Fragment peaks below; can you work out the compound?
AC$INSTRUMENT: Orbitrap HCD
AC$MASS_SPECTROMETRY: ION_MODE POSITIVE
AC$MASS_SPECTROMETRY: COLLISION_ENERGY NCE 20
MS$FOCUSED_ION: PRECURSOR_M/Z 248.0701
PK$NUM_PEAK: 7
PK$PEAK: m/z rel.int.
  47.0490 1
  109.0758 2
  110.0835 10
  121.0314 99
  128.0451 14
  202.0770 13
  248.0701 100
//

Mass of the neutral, [M+H]+ basis: 248.0701 - 1.0073 = 247.0628 Da
The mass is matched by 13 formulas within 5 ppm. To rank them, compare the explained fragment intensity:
C8H13N3O4S +0.6 ppm, 100%
C6H7F2N7O2 -0.4 ppm, 93%
C7H11FN5O2P -2.5 ppm, 28%
m/z 110.0835 fits C8H13N3O4S (as C6H10N2+) and rules out C6H7F2N7O2.
Scoring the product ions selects C8H13N3O4S (mass error +0.6 ppm, RDBE 4).
Candidate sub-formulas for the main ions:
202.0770 C8H14N2O2S+, loss of a nitro radical (NO2)
128.0451 C4H6N3O2+, loss of C4H8O2S
121.0314 C4H9O2S+, loss of C4H5N3O2
110.0835 C6H10N2+, loss of C2H4NO4S
The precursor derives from tinidazole (C8H13N3O4S), SMILES CCS(=O)(=O)CCn1c([N+](=O)[O-])cnc1C.
What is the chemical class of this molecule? Azoles / Imidazoles
